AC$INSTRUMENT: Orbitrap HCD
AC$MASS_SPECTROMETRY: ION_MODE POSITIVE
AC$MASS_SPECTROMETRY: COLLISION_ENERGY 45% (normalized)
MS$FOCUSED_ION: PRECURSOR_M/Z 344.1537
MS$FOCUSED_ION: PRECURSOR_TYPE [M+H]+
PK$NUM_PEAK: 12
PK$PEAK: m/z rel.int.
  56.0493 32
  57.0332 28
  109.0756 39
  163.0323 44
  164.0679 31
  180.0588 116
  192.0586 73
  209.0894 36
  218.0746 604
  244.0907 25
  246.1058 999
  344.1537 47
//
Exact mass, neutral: 343.1467. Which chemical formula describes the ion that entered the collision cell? C17H22N5OS+. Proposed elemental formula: C17H21N5OS. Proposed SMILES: CCc1nc(C2CCCCN2c2ncnc3sc(C)c(C)c23)no1.
